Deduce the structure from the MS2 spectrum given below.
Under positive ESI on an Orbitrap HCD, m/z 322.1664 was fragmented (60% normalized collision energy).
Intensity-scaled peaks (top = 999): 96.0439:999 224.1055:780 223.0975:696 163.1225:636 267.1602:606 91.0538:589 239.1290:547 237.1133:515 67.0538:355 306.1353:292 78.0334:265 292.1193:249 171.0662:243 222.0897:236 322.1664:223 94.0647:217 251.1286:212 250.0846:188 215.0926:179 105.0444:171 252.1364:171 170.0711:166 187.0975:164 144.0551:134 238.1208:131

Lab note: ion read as [M+H]+, so M = 322.1664 - 1.0073 = 321.1591 Da.
Got 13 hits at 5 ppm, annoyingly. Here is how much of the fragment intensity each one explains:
C18H19N5O +0.5 ppm, 100%
C14H24FNO6 +1.1 ppm, 76%
C15H28FNOS2 -1.6 ppm, 67%
C10H23N7O3S +2.5 ppm, 87%
C16H24N3O2P -4.6 ppm, 62%
The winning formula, C18H19N5O, shows a +0.5 ppm deviation and RDBE 12.
Fragment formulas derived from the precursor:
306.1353 C17H16N5O+, loss of CH4
239.1290 C14H15N4+, loss of C4H5NO
237.1133 C14H13N4+, loss of C4H7NO
223.0975 C13H11N4+, loss of C5H9NO
78.0334 C5H4N+, loss of C13H16N4O
Substructure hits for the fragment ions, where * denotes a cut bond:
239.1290 *c1cc(C(C)C)n2nc(-c3ccccn3)cc2n1
237.1133 *c1cc(C(C)C)n2nc(-c3ccccn3)cc2n1
78.0334 *c1ccccn1
The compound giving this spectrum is N-CYCLOPROPYL-7-(PROPAN-2-YL)-2-(PYRIDIN-2-YL)PYRAZOLO[1,5-A]PYRIMIDINE-5-CARBOXAMIDE, C18H19N5O, SMILES CC(C)c1cc(C(=O)NC2CC2)nc2cc(-c3ccccn3)nn12.
